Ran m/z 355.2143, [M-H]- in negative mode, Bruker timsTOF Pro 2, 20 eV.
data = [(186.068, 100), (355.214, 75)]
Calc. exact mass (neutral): 356.2212
Elemental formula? C20H28N4O2
SMILES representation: Cc1cccc2[nH]c(CNC(=O)N3CCCC(C4CCCCO4)C3)nc12
